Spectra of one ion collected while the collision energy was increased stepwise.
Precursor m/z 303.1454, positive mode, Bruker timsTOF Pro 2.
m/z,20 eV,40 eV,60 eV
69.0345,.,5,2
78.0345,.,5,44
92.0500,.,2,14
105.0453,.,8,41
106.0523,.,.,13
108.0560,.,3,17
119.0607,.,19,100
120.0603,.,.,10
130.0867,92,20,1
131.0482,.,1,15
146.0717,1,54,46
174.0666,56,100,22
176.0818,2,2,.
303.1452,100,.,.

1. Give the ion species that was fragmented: [M+H]+
2. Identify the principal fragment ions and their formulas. 174.0666 C9H8N3O+, 146.0717 C8H8N3+, 130.0867 C6H12NO2+, 78.0345 C5H4N+
3. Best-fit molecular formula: C15H18N4O3
4. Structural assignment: c1nc2cc(C)nn2c(C)c1C(=O)N1CC(C)(C(=O)OC)C1
